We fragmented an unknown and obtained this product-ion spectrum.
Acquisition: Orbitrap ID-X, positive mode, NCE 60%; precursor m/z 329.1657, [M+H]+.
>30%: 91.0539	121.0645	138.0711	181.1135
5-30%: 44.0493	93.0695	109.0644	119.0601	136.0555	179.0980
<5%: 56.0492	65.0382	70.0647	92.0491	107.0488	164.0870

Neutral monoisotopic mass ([M+H]+): 329.1657 - 1.0073 = 328.1584 Da
Of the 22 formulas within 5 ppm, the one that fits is C19H21FN2O2 (-0.9 ppm, RDBE 10).
Observed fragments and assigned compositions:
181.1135 C10H14FN2+, loss of C9H8O2
138.0711 C8H9FN+, loss of C11H13NO2
121.0645 C8H9O+, loss of C11H13FN2O
109.0644 C7H9O+, loss of C12H13FN2O
93.0695 C7H9+, loss of C12H13FN2O2
91.0539 C7H7+, loss of C12H15FN2O2; benzyl/tropylium
44.0493 C2H6N+, loss of C17H16FNO2
Which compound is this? 1-(4-fluorophenyl)-4-[(2-methoxyphenyl)acetyl]piperazine, C19H21FN2O2, SMILES COc1ccccc1CC(=O)N1CCN(c2ccc(F)cc2)CC1.
